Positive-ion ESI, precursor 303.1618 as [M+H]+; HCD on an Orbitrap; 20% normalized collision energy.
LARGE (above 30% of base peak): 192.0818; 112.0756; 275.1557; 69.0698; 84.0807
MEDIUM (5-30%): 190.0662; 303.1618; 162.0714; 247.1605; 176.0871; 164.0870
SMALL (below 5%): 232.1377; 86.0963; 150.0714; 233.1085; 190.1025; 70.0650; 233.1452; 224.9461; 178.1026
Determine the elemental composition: C16H19FN4O. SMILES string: Cc1c(F)cccc1-n1nnc(C(=O)N2CCCCC2)c1C.
